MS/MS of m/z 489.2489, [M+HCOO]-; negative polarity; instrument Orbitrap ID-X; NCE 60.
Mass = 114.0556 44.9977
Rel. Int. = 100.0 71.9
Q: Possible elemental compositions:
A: C26H36O6 (-1.1 ppm), C22H33ClN8 (-2.2 ppm), C15H29F5N10 (+2.3 ppm); 54 CHNOPSFCl formulas within 5 ppm
Q: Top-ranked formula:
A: C26H36O6
Q: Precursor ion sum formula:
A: C27H37O8-
Q: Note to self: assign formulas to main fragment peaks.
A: 44.9977 CHO2-
Q: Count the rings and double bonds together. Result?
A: 9
Q: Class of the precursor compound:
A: Lipids and lipid-like molecules > Steroids and steroid derivatives > Steroid lactones
Q: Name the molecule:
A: Bufotalin
Q: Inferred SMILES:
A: CC(=O)OC1CC2(O)C3CCC4CC(O)CCC4(C)C3CCC2(C)C1c1ccc(=O)oc1
Q: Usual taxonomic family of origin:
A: Bufonidae
